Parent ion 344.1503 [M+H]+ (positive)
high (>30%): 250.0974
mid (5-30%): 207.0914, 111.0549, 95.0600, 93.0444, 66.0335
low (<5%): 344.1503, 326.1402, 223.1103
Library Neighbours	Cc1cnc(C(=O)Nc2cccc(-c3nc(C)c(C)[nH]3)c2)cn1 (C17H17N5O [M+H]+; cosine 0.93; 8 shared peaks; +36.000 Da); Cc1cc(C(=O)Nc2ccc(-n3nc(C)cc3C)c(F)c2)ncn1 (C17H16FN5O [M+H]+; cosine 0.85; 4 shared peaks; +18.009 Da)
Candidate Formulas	C13H27Cl2N3O3 (+0.2 ppm), C20H17N5O (-0.8 ppm), C9H22FN7O4S (-2.3 ppm), C17H18FN5O2 (-4.2 ppm); 25 CHNOPSFCl formulas within 5 ppm
Formula	C20H17N5O
Smiles	Cc1cncc(C(=O)Nc2cccc(-c3cn4cccc(C)c4n3)c2)n1
Instrument	Orbitrap ID-X
Collision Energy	NCE 60%
